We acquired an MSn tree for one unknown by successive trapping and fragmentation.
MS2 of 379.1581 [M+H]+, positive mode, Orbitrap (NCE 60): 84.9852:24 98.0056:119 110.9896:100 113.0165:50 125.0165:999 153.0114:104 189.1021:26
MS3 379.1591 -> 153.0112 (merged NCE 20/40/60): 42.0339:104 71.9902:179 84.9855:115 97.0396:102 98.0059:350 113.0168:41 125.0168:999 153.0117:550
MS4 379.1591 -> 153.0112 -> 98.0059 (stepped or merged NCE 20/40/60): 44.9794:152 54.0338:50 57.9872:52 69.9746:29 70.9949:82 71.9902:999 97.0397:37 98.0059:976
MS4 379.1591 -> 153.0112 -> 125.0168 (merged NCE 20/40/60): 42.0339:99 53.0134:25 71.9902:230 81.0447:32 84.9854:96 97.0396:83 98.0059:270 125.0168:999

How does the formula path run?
C21H23N4OS+ -(C15H18N2)-> C6H5N2OS+ -(C2HNO)-> C4H4NS+
C21H23N4OS+ -(C15H18N2)-> C6H5N2OS+ -(CO)-> C5H5N2S+
formula: C21H22N4OS
smiles: N#Cc1c2c(c3c(c1NC(=O)CSc1ncccn1)CCCC3)CCCC2
name: N-(10-cyano-1,2,3,4,5,6,7,8-octahydrophenanthren-9-yl)-2-(pyrimidin-2-ylsulfanyl)acetamide
